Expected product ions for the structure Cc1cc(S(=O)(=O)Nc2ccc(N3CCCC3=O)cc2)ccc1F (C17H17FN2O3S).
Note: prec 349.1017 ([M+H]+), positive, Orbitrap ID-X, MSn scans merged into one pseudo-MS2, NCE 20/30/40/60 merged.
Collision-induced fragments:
strong (>30%): 175.0866 [C10H11N2O+] 69.0333 [C4H5O+] 349.1015 [C17H18FN2O3S+]
medium (5-30%): 41.0386 [C3H5+] 132.0806 [C9H10N+] 107.0602 [C6H7N2+]
weak (<5%): 80.0494 119.0602 [C7H7N2+] 105.0697 147.0915 [C9H11N2+] 121.0759 [C7H9N2+] 117.0571 [C8H7N+]
